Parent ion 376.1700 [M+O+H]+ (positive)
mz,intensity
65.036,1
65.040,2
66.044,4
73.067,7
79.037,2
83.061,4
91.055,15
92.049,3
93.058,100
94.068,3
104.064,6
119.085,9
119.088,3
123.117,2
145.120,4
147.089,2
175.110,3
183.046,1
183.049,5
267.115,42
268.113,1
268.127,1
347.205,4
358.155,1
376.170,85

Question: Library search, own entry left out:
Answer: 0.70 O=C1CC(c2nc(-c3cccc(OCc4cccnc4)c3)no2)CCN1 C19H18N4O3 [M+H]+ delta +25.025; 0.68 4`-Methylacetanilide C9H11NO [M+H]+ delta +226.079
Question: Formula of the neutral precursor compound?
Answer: C19H25N3O2S
Question: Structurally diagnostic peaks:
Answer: 91.055 = benzyl/tropylium
Question: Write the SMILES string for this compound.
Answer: CC(C)c1ccc(S(=O)(=O)N2CCN(Cc3ccccn3)CC2)cc1
Question: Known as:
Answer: 1-[4-(propan-2-yl)benzenesulfonyl]-4-[(pyridin-2-yl)methyl]piperazine
Question: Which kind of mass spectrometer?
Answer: Bruker timsTOF Pro 2
Question: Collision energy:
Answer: stepped 20/40/60 eV
Question: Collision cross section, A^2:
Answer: 193.6
